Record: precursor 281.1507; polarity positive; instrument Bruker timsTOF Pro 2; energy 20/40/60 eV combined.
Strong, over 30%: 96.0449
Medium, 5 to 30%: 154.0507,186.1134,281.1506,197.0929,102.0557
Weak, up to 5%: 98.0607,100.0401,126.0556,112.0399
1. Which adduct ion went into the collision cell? [M+H]+
2. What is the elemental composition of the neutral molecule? C14H20N2O4
3. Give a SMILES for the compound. Cc1cnc(COCC(=O)N2CCOCC23CCC3)o1
